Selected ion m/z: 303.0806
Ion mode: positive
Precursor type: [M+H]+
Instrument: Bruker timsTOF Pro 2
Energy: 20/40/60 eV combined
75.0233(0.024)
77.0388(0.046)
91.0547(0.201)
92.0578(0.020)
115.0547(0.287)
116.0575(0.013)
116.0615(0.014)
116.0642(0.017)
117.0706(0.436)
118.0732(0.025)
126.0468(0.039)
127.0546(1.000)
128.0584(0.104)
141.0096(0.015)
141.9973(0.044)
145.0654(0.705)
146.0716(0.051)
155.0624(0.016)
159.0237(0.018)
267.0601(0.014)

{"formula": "C15H14N2O3S", "name": "2-{[(2-phenylcyclopropyl)formamido]methyl}-1,3-thiazole-4-carboxylic acid", "smiles": "O=C(O)c1csc(CNC(=O)C2CC2c2ccccc2)n1"}
